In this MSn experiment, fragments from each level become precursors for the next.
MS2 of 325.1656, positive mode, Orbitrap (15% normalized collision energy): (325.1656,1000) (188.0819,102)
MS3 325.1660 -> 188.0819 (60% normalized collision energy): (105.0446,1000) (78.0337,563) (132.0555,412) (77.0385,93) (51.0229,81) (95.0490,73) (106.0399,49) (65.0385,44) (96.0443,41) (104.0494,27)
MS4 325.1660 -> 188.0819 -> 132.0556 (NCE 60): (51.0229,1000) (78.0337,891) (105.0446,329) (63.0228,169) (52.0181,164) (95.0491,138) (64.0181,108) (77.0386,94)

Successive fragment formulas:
C18H21N4O2+ -(C8H11NO)-> C10H10N3O+ -(C3H4O)-> C7H6N3+
Adduct: [M+H]+
Formula: C18H20N4O2
Smiles: CCOc1cccc(NC(=O)c2cc3cnn(CC)c3nc2C)c1
